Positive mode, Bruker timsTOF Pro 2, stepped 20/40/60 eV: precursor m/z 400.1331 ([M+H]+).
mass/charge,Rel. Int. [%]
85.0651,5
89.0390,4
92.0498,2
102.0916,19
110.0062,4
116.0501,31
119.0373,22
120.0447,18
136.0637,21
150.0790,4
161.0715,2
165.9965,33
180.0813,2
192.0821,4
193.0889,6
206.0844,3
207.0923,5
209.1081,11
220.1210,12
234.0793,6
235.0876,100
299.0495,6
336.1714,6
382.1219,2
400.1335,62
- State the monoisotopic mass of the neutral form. 399.1253
- Which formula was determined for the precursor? C20H22N3O4S+
- Which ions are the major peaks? 165.9965 C7H4NO2S+, 136.0637 C7H8N2O+, 119.0373 C7H5NO+, 116.0501 C8H6N+, 102.0916 C5H12NO+
- Annotation, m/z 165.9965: C7H4NO2S+
- Interpret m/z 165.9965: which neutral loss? C13H18N2O2
- Deduce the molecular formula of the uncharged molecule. C20H21N3O4S
- Degrees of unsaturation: 12
- Please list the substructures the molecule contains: amide; aniline nitrogen; nitrile; sulfonamide; benzene ring
- Identify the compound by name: 2-[(2-cyanophenyl)methanesulfonamido]-N-[(oxolan-2-yl)methyl]benzamide
- Please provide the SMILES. N#Cc1ccccc1CS(=O)(=O)Nc1ccccc1C(=O)NCC1CCCO1
